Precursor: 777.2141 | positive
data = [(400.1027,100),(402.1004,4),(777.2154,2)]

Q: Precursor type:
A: [2M+Na]+
Q: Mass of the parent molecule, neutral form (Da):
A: 377.1119
Q: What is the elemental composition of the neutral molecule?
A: C19H23NO3S2
Q: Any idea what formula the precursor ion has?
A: C38H46N2NaO6S4+
Q: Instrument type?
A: Bruker timsTOF Pro 2
Q: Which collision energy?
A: stepped 20/40/60 eV
Q: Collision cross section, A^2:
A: 281.7
